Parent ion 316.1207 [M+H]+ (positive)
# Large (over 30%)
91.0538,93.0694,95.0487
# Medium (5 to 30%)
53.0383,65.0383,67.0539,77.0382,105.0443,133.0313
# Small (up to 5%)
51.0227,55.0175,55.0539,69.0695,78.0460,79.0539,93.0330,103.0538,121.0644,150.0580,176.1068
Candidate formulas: C15H14FN5O2 (+0.9 ppm), C8H22N5O4PS (+1.3 ppm), C14H21NO5S (-2.0 ppm), C10H14F5N5O (+5.0 ppm); 19 CHNOPSFCl formulas within 5 ppm
Chemical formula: C14H21NO5S
Structure, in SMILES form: O=C(O)C1(C(=O)NCC2CCS(=O)(=O)C2)CC2(CCC2)C1
Instrument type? Orbitrap ID-X
CE: 60% (normalized)
